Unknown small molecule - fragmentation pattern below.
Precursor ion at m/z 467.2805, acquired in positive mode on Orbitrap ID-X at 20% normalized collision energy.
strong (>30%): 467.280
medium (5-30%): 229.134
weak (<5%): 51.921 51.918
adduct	[M+H]+
neutral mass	466.2733
fragments	229.134 C14H17N2O+
formula	C30H34N4O
rdbe	16
smiles	N#Cc1ccc(CNC(=O)CCCCCN2CCN(c3ccccc3-c3ccccc3)CC2)cc1
